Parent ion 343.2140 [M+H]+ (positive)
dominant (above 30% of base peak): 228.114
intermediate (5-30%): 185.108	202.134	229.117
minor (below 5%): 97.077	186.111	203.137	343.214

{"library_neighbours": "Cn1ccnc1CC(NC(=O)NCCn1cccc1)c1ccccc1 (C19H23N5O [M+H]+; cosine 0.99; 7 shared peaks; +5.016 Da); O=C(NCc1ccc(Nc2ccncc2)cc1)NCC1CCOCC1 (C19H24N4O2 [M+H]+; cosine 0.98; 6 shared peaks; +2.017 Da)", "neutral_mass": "342.2056", "formula": "C19H26N4O2", "fragments": "228.114 C13H14N3O+, 202.134 C12H16N3+, 185.108 C12H13N2+", "name": "3-[1-(hydroxymethyl)cyclopentyl]-1-[2-(1-methyl-1H-imidazol-2-yl)-1-phenylethyl]urea", "smiles": "C1CCCC1(CO)NC(=O)NC(Cc1nccn1C)c1ccccc1", "instrument": "Bruker timsTOF Pro 2", "collision_energy": "20 eV", "ccs": "184.0"}
